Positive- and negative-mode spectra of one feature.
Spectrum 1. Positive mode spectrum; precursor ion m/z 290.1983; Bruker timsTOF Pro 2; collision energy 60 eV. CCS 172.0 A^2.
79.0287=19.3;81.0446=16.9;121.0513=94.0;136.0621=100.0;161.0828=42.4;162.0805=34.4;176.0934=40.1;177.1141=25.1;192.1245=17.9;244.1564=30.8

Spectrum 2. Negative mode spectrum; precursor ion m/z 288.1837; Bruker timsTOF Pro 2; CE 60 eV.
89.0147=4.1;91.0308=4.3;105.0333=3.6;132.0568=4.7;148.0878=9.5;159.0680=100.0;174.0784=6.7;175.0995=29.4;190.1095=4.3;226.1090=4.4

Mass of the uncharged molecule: 289.1910 from 290.1983 as [M+H]+; 289.1910 from 288.1837 as [M-H]-.
Q: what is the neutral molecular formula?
C15H23N5O
Note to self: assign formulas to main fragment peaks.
from the [M+H]+ precursor, 244.1564 C13H18N5+; 176.0934 C8H10N5+; 161.0828 C8H9N4+; 136.0621 C5H6N5+; 121.0513 C5H5N4+
Identify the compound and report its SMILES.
CC(C)(C)c1nnc2ccc(NC3CCOC3(C)C)nn12
Which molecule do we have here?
3-tert-butyl-N-(2,2-dimethyloxolan-3-yl)-[1,2,4]triazolo[4,3-b]pyridazin-6-amine
